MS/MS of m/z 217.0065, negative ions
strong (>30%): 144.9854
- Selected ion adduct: [M-H]-
- What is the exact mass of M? 218.0146
- Predicted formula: C9H8ClFO3
- Assign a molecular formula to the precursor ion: C9H7ClFO3-
- Rings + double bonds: 5
- Structure, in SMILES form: C(=O)(O)C(C)Oc1ccc(F)cc1Cl
- Proper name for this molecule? 2-(2-chloro-4-fluorophenoxy)propanoic acid
- MS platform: Orbitrap ID-X
- Energy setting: NCE 20%
